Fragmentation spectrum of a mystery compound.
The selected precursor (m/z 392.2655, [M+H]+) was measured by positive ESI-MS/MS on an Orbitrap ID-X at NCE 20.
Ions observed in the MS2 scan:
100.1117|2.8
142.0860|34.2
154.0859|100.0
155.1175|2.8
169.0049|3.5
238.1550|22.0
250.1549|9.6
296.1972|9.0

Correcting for [M+H]+, the parent compound comes out at 392.2655 - 1.0073 = 391.2582 Da.
Filtering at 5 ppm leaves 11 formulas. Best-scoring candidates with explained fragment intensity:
C20H33N5O3 -0.3 ppm, 98%
C15H34ClN9O +1.9 ppm, 80%
C14H34N9O2P +2.3 ppm, 93%
C17H34FN5O4 -3.2 ppm, 76%
C18H38N3O4P -4.5 ppm, 76%
The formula C20H33N5O3 best accounts for the observed fragments, at -0.3 ppm and RDBE 7.
So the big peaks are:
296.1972 C15H26N3O3+, loss of C5H8N2
250.1549 C13H20N3O2+, loss of C7H14N2O
238.1550 C12H20N3O2+, loss of C8H14N2O
154.0859 C8H12NO2+, loss of C12H22N4O
142.0860 C7H12NO2+, loss of C13H22N4O
Result: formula C20H33N5O3, SMILES CCC1(C)CN(C(=O)NCC2CC(=O)N(CCOC)C2c2cnn(C)c2C)C1
